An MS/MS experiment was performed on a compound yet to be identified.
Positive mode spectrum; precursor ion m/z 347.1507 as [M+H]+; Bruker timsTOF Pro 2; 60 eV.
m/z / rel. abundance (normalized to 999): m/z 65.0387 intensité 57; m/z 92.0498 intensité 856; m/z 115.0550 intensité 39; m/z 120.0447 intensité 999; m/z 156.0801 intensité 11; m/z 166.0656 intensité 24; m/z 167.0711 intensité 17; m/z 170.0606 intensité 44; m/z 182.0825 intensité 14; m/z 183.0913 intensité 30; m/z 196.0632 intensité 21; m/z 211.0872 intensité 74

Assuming [M+H]+, what neutral mass results? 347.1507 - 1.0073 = 346.1434 Da.
Formula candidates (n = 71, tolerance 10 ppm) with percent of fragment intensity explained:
C13H18N10S -0.7 ppm, 100%
C20H18N4O2 +1.3 ppm, 100%
C17H19FN4O3 -2.0 ppm, 100%
C10H16F2N10O2 +2.4 ppm, 100%
Fragments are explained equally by C20H18N4O2 and C13H18N10S; identified formula C20H18N4O2 (+1.3 ppm, RDBE 14).
Interpretation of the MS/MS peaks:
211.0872 C13H11N2O+, loss of C7H8N2O
183.0913 C12H11N2+, loss of C8H8N2O2
120.0447 C7H6NO+, loss of C13H13N3O
92.0498 C6H6N+, loss of C14H13N3O2
Rough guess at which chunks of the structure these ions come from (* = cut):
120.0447 *C(=O)c1cccnc1C
Hit: 2-methyl-N-(3-{[(pyridin-2-yl)methyl]carbamoyl}phenyl)pyridine-3-carboxamide, C20H18N4O2, Cc1ncccc1C(=O)Nc1cccc(C(=O)NCc2ccccn2)c1
